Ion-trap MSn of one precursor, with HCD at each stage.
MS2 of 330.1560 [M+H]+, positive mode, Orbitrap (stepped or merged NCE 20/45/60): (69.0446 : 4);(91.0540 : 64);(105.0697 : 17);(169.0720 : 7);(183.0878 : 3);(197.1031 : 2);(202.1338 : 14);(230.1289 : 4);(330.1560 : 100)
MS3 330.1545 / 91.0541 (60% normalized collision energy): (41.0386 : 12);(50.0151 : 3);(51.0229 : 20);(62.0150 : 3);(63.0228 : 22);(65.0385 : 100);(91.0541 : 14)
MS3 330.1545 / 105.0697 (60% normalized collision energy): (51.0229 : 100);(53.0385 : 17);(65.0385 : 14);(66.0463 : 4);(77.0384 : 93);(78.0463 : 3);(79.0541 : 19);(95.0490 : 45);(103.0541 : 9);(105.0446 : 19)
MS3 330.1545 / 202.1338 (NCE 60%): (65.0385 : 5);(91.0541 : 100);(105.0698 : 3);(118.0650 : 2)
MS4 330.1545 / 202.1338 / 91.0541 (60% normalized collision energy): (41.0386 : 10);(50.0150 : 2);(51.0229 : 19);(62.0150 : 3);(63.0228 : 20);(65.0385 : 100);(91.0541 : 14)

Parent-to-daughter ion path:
C16H20N5O3+, minus C9H13N5O3 gives C7H7+
C16H20N5O3+, minus C8H11N5O3 gives C8H9+
formula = C16H19N5O3
smiles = n1c(OC)nc(OC)nc1N1CCN(Cc2ccccc2)C(=O)C1
